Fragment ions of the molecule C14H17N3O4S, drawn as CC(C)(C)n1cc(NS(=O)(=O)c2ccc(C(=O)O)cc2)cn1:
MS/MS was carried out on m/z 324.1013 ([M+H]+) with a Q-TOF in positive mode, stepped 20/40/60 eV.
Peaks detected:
82.0405 (I=167) (C3H4N3+)
83.0482 (I=88)
121.0289 (I=65) (C7H5O2+)
168.9960 (I=53) (C7H5O3S+)
186.0669 (I=46)
250.0283 (I=73) (C10H8N3O3S+)
268.0393 (I=999) (C10H10N3O4S+)
270.0367 (I=65)
CCS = 179.8
